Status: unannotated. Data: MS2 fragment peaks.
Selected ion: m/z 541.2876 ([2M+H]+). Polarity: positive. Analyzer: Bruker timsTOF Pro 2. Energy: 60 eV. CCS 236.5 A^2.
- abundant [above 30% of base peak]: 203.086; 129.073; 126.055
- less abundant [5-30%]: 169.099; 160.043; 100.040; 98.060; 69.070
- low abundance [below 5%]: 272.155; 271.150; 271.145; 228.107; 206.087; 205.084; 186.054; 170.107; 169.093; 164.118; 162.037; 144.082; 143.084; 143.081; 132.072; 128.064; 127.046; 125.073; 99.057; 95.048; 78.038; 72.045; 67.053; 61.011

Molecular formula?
C13H22N2O2S
Annotation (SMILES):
C(CNC(=O)C1CC(=O)N(C)C1)SC1CCCC1
Which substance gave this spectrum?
N-[2-(cyclopentylsulfanyl)ethyl]-1-methyl-5-oxopyrrolidine-3-carboxamide
